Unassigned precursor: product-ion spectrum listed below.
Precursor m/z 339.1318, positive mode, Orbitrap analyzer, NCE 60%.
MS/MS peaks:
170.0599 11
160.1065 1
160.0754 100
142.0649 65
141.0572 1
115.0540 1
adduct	[M+H]+
fragments	170.0599 C11H8NO+, 142.0649 C10H8N+
formula	C17H17F3N2O2
smiles	O=C(Cc1cccc2cccnc12)N1CCC(O)(C(F)(F)F)CC1
name	1-[4-hydroxy-4-(trifluoromethyl)piperidin-1-yl]-2-(quinolin-8-yl)ethan-1-one
